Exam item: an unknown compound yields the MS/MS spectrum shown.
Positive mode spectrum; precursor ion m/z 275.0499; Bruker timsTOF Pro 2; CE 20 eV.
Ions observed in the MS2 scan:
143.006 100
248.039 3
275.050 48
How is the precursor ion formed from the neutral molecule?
[M+H]+
What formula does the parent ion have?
C13H9ClFN4+
What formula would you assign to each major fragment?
248.039 C12H8ClFN3+, 143.006 C7H5ClF+
Losses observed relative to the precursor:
CHN (hydrogen cyanide) to 248.039
Formula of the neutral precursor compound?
C13H8ClFN4
double_bond_equivalents:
11
Which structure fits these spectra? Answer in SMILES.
N#Cc1cnn2ccn(Cc3cc(F)ccc3Cl)c12
